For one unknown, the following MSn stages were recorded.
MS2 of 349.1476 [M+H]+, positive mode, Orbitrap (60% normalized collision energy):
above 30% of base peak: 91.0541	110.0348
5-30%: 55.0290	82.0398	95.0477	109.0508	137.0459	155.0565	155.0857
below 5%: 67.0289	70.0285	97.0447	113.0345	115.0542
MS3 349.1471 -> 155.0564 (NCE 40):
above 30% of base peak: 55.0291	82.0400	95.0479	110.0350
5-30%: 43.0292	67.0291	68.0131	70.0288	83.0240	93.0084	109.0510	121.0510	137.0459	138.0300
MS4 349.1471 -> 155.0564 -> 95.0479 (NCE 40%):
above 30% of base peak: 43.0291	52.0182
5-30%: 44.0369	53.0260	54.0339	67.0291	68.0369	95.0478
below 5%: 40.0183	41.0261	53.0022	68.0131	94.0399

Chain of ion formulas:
C17H19F2N4O2+ -(C12H12F2)-> C5H7N4O2+ -(CH2NO2)-> C4H5N3+
Formula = C17H18F2N4O2
Class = Organoheterocyclic compounds > Diazines > Pyrimidines and pyrimidine derivatives
Smiles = O=C(NO)c1cnc(NC2(c3ccccc3)CCC(F)(F)CC2)nc1
